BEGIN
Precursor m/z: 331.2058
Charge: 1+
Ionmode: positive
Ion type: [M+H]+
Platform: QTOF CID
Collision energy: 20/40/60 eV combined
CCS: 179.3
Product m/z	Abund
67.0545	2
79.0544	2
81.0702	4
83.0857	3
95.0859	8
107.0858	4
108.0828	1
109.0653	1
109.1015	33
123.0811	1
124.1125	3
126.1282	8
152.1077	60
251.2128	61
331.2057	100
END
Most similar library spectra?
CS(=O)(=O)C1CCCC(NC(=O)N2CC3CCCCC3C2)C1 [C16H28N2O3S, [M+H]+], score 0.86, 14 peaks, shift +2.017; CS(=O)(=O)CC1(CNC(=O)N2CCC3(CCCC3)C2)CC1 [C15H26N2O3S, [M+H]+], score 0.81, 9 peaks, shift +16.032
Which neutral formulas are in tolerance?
C24H26O (+0.5 ppm), C16H30N2O3S (+2.5 ppm), C18H28F2O3 (-6.4 ppm), C16H27FN2O4 (+9.2 ppm); 24 CHNOPSFCl formulas within 10 ppm
Assigned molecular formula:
C16H30N2O3S
Exercise: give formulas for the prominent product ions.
251.2128 C15H27N2O+; 152.1077 C9H14NO+; 126.1282 C8H16N+; 109.1015 C8H13+; 107.0858 C8H11+; 95.0859 C7H11+; 81.0702 C6H9+
Elucidated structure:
CCC(CC)(CNC(=O)N1CC2CCCCC2C1)S(C)(=O)=O
